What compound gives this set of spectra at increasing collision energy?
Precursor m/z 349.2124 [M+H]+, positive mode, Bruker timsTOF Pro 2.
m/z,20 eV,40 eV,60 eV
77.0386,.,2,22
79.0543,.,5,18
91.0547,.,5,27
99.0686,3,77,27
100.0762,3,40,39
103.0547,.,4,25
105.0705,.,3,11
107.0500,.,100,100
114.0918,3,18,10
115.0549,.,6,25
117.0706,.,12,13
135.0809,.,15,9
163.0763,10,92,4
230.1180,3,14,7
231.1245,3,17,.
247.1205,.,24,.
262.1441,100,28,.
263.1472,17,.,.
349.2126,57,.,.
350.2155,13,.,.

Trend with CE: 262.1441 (C15H20NO3+) dominant early, 107.0500 (C7H7O+) dominant late.
{"fragments": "262.1441 C15H20NO3+; 231.1245 C14H17NO2+; 230.1180 C14H16NO2+; 163.0763 C10H11O2+; 135.0809 C9H11O+; 117.0706 C9H9+; 115.0549 C9H7+; 114.0918 C6H12NO+", "formula": "C19H28N2O4", "smiles": "N1(CCN(C)C(=O)COc2ccc(C=CC)cc2OC)CCOCC1"}
